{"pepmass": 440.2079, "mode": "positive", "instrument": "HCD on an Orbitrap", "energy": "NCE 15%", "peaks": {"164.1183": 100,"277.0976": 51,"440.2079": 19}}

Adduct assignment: [M+H]+
Which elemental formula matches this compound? C26H25N5O2
Give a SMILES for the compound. Cc1cccc(C(=O)Nc2c(C(=O)N3CCN(c4ccccn4)CC3)[nH]c3ccccc23)c1
